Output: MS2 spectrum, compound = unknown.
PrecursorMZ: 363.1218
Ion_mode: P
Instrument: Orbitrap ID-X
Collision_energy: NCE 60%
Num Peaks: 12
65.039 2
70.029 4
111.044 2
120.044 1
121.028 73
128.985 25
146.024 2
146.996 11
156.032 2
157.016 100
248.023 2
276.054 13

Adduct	[M+H]+
Formula	C17H19ClN4O3
Smiles	CCn1ncc(Cl)c1C(=O)Nc1ccc(C(=O)N2CCOCC2)cc1
